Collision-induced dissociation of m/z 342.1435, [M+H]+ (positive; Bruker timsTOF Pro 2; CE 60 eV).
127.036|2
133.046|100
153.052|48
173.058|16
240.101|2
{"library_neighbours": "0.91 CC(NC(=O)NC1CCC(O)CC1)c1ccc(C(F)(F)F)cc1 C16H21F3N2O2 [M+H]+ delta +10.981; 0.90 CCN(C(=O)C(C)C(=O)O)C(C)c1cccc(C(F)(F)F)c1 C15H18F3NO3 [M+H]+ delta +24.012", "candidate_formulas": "C11H24FN5O2S2 (+2.0 ppm), C16H18F3N3O2 (+3.3 ppm), C14H29ClNO2PS (+5.0 ppm), C11H21F2N5O3S (+8.5 ppm); 56 CHNOPSFCl formulas within 10 ppm", "formula": "C16H18F3N3O2", "precursor_ion": "C16H19F3N3O2+", "fragments": "173.058 C9H8F3+", "smiles": "FC(F)(F)c1cccc(CCN2CC(O)CC2c2nc(C)no2)c1", "name": "(3S,5R)-5-(3-methyl-1,2,4-oxadiazol-5-yl)-1-{2-[3-(trifluoromethyl)phenyl]ethyl}pyrrolidin-3-ol"}
